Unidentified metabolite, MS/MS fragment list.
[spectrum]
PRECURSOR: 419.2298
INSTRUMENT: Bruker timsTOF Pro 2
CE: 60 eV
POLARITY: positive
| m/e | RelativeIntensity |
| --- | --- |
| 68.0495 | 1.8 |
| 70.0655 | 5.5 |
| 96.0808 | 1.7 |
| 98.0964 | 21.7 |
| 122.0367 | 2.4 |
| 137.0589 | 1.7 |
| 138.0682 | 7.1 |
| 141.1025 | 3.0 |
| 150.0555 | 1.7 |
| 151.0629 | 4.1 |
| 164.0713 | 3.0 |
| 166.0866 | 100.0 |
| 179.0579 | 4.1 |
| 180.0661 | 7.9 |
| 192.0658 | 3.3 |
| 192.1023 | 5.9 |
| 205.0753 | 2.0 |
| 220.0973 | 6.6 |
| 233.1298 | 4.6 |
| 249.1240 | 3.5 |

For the [M+H]+ case the neutral comes to 419.2298 - 1.0073 = 418.2225 Da.
Of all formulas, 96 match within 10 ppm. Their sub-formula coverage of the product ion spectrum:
C14H30N10O3S +0.5 ppm, 100%
C12H32F2N10S2 +1.0 ppm, 99%
C21H30N4O5 +2.2 ppm, 99%
C19H32F2N4O2S +2.7 ppm, 100%
C19H27FN8O2 -3.8 ppm, 99%
Parsimony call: C21H30N4O5 (+2.2 ppm, RDBE 9) beats C14H30N10O3S, which covers the fragments equally but needs more heteroatom kinds.
Fragment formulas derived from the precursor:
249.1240 C13H17N2O3+, loss of C8H14N2O2
233.1298 C13H17N2O2+, loss of C8H14N2O3
220.0973 C12H14NO3+, loss of C9H17N3O2
192.1023 C11H14NO2+, loss of C10H17N3O3
180.0661 C9H10NO3+, loss of C12H21N3O2
166.0866 C9H12NO2+, loss of C12H19N3O3
138.0682 C6H8N3O+, loss of C15H23NO4
98.0964 C6H12N+, loss of C15H19N3O5
70.0655 C4H8N+, loss of C17H23N3O5; pyrrolinium (proline/pyrrolidine immonium)
What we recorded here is N'-[1-(3,5-dimethoxyphenyl)-2-oxopyrrolidin-3-yl]-N-[(1-ethylazetidin-2-yl)methyl]-N'-methylethanediamide, with formula C21H30N4O5 and SMILES CCN1CCC1CNC(=O)C(=O)N(C)C1CCN(c2cc(OC)cc(OC)c2)C1=O.
